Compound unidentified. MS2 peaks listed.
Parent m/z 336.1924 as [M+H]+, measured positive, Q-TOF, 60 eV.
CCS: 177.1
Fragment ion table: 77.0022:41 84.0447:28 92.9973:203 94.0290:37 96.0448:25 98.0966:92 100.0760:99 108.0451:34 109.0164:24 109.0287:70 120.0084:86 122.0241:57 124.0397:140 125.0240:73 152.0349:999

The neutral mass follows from [M+H]+ as 336.1924 - 1.0073 = 335.1851 Da.
Only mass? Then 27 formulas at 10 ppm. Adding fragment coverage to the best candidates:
C17H25N3O4 +1.8 ppm, 100%
C12H26ClN7O2 +4.4 ppm, 67%
C13H21N9O2 +9.9 ppm, 47%
With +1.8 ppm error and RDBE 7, C17H25N3O4 fits the fragments better than the alternatives.
Observed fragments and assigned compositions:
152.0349 C7H6NO3+, loss of C10H20N2O
124.0397 C6H6NO2+, loss of C11H20N2O2
122.0241 C6H4NO2+, loss of C11H22N2O2
120.0084 C6H2NO2+, loss of C11H24N2O2
109.0287 C6H5O2+, loss of C11H21N3O2
100.0760 C5H10NO+, loss of C12H16N2O3; methylene-morpholinium
98.0966 C6H12N+, loss of C11H14N2O4
92.9973 C5HO2+, loss of C12H25N3O2
77.0022 C5HO+, loss of C12H25N3O3
Explained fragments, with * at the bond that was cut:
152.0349 *C(=O)c1c[nH]c(=O)cc1OC
124.0397 *c1c[nH]c(=O)cc1OC
122.0241 *c1c[nH]c(=O)cc1OC
120.0084 *C(=O)c1c[nH]c(=O)cc1*
Correct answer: COc1cc(=O)[nH]cc1C(=O)N1CCCC(CN2CCOCC2)C1 with formula C17H25N3O4
Similar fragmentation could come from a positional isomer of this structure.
